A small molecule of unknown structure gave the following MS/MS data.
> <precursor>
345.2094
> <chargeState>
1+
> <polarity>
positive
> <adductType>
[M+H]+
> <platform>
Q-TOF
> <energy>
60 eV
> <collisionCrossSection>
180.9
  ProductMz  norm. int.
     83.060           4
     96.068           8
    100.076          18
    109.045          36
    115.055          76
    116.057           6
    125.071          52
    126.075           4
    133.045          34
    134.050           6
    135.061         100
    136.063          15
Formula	C19H25FN4O
Groups	secondary amine; tertiary amine; benzene ring; morpholine; pyrazole; aryl fluoride
Smiles	C1Cc2ccc(F)cc2C1NCC1OCCN(C)C1c1ccnn1C
Name	6-fluoro-N-{[(2S,3S)-4-methyl-3-(1-methyl-1H-pyrazol-5-yl)morpholin-2-yl]methyl}-2,3-dihydro-1H-inden-1-amine
